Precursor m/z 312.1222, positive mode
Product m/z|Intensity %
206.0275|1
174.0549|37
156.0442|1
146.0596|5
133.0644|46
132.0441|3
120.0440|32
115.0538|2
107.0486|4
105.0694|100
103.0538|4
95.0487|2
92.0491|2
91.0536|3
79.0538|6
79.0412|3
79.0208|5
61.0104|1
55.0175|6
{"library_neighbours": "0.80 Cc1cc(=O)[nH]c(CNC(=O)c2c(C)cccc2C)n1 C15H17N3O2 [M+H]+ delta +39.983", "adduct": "[M+H]+", "neutral_mass": "311.1158", "formula": "C18H17NO4", "fragments": "174.0549 C10H8NO2+; 133.0644 C9H9O+; 105.0694 C8H9+", "class": "Benzene and substituted derivatives", "smiles": "COC(=O)c1ccccc1NC(=O)C1COc2ccccc2C1", "instrument": "Orbitrap ID-X", "collision_energy": "60% (normalized)"}
